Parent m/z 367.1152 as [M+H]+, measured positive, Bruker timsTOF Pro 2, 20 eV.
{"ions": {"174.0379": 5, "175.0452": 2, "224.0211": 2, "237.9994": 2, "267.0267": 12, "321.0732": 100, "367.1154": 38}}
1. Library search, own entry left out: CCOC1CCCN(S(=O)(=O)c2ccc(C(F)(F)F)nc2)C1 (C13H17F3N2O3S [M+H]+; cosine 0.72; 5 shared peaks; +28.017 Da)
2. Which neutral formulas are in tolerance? C17H22N2O3S2 (+2.0 ppm), C16H19ClN4O4 (-4.3 ppm), C13H22N2O8S (-4.8 ppm); 130 CHNOPSFCl formulas within 10 ppm
3. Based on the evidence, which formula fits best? C17H22N2O3S2
4. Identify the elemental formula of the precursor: C17H23N2O3S2+
5. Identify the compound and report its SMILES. CCOC1CCCN(S(=O)(=O)c2cccc(-c3nc(C)cs3)c2)C1
